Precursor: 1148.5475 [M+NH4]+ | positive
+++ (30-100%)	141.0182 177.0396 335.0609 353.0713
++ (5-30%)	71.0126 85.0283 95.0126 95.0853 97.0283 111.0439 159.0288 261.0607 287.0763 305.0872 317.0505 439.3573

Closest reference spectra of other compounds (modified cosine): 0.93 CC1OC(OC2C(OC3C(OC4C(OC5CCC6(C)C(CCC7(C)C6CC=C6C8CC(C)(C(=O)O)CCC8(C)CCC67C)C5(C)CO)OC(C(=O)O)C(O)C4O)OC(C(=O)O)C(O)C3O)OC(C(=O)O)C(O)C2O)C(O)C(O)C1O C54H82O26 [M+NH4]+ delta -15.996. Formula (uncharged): C54H82O25. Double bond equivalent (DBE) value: 14. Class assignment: Lipids and lipid-like molecules > Prenol lipids > Terpene glycosides. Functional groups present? carboxylic acid; alcohol; glycoside. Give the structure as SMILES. CC1OC(OC2C(OC3C(OC4C(OC5CCC6(C)C(CCC7(C)C6CC=C6C8CC(C)(C(=O)O)CCC8(C)CCC67C)C5(C)C)OC(C(=O)O)C(O)C4O)OC(C(=O)O)C(O)C3O)OC(C(=O)O)C(O)C2O)C(O)C(O)C1O. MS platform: Orbitrap ID-X, MSn scans merged into one pseudo-MS2. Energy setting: merged NCE 15/20/40/60.
